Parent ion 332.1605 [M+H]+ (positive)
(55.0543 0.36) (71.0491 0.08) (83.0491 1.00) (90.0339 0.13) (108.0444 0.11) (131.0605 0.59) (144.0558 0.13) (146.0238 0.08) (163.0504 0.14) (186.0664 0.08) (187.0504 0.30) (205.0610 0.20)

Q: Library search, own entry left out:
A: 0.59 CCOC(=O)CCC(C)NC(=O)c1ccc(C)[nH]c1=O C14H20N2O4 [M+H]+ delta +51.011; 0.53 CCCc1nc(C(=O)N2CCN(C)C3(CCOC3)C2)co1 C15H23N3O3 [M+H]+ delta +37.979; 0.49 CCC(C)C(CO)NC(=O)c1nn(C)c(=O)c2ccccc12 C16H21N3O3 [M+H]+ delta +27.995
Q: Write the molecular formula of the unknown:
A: C17H21N3O4
Q: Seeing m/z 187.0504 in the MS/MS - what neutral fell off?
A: C7H15NO2
Q: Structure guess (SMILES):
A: CCOC1COCCC1NC(=O)c1cccn2c(=O)cc(C)nc12
Q: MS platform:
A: Orbitrap ID-X
Q: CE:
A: NCE 60
